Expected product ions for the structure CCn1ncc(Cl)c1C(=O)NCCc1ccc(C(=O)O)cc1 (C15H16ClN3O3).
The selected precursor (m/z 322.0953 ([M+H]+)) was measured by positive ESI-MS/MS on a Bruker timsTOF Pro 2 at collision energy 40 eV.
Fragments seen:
-----
m/z 128.9858 (I=100) <C4H2ClN2O+>
m/z 131.0499 (I=65) <C9H7O+>
m/z 103.0558 (I=16) <C8H7+>
m/z 105.0708 (I=12) <C8H9+>
m/z 149.0604 (I=12) <C9H9O2+>
m/z 157.0173 (I=11) <C6H6ClN2O+>
m/z 77.0399 (I=3) <C6H5+>
m/z 119.0503 (I=3) <C8H7O+>
-----
CCS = 169.4
